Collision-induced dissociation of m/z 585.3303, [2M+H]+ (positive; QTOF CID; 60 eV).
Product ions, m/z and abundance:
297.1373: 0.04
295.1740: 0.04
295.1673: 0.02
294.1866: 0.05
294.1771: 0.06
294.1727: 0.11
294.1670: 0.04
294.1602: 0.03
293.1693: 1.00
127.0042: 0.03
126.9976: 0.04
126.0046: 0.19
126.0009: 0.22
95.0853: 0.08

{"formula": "C16H24N2OS", "smiles": "Cc1nscc1C(=O)N1CCCC2(CCCCCC2)C1"}
